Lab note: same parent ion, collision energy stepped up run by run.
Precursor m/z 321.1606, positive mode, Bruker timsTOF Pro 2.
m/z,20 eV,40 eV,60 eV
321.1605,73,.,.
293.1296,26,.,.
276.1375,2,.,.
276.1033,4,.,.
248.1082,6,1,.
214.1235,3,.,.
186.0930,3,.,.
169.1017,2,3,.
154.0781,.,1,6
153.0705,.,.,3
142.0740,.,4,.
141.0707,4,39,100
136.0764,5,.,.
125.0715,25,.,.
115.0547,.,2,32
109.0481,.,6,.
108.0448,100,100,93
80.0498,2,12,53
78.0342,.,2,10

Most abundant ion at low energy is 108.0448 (C6H6NO+); at high energy it is 141.0707 (C11H9+).
Question: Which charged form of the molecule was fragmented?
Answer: [M+H]+
Question: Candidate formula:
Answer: C20H20N2O2
Question: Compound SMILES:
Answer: n1cccc(CNC(=O)Cc2cccc3ccccc23)c1OCC
